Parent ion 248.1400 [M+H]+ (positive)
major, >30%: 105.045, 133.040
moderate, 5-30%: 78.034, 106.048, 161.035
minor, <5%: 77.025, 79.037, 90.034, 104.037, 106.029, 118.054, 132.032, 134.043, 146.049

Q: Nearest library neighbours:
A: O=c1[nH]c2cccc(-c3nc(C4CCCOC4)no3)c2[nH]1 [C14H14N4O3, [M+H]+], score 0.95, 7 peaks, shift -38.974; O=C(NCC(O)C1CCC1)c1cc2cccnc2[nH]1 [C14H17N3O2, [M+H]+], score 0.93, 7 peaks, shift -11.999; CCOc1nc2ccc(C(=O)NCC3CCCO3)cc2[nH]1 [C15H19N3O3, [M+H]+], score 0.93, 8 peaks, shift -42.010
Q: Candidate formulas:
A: C10H18FN3O3 (-2.0 ppm), C13H17N3O2 (+2.6 ppm), C11H22NO3P (-4.1 ppm), C12H22ClNO2 (-4.8 ppm), C8H18ClN7 (+6.1 ppm); 6 CHNOPSFCl formulas within 10 ppm
Q: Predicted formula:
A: C13H17N3O2
Q: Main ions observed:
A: 161.035 C8H5N2O2+, 133.040 C7H5N2O+, 105.045 C6H5N2+
Q: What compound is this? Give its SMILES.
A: CCOc1nc2cc(C(=O)N(C)CC)ccc2[nH]1
Q: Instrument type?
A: Bruker timsTOF Pro 2
Q: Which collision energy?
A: 60 eV
Q: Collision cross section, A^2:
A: 158.8
